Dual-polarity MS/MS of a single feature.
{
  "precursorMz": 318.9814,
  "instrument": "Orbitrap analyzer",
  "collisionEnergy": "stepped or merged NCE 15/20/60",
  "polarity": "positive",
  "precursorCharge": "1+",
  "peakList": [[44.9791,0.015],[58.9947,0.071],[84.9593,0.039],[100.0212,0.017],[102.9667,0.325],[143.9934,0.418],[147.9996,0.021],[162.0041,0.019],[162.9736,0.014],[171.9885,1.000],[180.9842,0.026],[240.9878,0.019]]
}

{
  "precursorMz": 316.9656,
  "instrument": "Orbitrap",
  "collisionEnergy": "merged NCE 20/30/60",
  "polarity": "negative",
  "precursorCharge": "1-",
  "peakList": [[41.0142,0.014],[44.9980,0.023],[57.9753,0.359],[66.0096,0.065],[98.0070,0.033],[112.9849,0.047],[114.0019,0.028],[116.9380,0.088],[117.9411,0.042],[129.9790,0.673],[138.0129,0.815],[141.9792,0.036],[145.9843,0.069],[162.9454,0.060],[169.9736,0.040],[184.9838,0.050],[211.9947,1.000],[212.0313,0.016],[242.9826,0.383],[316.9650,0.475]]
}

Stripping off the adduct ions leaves 317.9741 from 318.9814 as [M+H]+, 317.9729 from 316.9656 as [M-H]-.
1. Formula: C9H10N4OS4
2. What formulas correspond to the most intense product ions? from the [M+H]+ precursor, 171.9885 C6H6NOS2+; 143.9934 C5H6NS2+; 58.9947 C2H3S+
3. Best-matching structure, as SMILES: CSc1nnc(NC(=O)CSc2nc(C)cs2)s1
